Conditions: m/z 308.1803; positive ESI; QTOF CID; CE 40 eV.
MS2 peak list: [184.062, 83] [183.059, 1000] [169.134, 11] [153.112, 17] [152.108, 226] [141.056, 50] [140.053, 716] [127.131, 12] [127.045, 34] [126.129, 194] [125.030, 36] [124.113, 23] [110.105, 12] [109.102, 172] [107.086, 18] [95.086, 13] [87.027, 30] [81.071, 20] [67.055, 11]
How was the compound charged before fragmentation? [M+H]+. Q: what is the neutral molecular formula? C16H25N3OS. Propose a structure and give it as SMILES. CCc1cnc(CCNC(=O)N2CCC3CCCCC32)s1.
